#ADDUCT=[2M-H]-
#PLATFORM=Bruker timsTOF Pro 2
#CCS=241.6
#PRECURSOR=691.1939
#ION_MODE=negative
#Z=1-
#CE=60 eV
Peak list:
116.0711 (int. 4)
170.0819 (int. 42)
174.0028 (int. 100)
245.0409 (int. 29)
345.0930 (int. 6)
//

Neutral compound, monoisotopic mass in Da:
346.0999
Which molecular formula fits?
C14H19FN2O5S
Major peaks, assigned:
174.0028 C6H5FNO2S-; 116.0711 C5H10NO2-
Identify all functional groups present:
carboxylic acid; amide; sulfonamide; benzene ring; aryl fluoride
2D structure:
CC(NC(=O)CCNS(=O)(=O)c1ccc(F)cc1)C(C)C(=O)O
What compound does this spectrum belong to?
3-[3-(4-fluorobenzenesulfonamido)propanamido]-2-methylbutanoic acid
